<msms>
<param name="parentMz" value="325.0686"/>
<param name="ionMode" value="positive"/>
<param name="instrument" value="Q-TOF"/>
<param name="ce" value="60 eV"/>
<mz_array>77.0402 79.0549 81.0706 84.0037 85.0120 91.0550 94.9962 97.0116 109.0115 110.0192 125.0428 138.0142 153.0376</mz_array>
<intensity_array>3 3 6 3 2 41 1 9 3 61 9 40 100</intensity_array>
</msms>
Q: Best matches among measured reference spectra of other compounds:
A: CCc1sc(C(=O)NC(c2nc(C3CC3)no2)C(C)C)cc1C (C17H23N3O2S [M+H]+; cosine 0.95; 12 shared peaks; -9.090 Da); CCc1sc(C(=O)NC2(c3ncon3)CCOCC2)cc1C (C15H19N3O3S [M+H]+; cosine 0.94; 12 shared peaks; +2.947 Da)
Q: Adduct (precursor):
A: [M+H]+
Q: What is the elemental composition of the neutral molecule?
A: C14H16N2O3S2
Q: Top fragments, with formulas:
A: 153.0376 C8H9OS+; 138.0142 C7H6OS+; 125.0428 C7H9S+; 110.0192 C6H6S+; 109.0115 C6H5S+; 97.0116 C5H5S+
Q: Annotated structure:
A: CCc1sc(C(=O)NCc2nc(C(=O)O)c(C)s2)cc1C
